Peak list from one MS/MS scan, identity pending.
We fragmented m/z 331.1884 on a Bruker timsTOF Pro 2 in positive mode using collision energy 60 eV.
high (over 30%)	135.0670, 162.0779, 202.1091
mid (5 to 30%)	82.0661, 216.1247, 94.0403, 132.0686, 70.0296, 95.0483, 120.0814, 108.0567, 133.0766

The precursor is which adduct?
[M+H]+
Give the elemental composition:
C16H22N6O2
SMILES:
Cc1nc2ccc(N3CC(C)C(C(=O)N4CCOCC4)C3)nn2n1
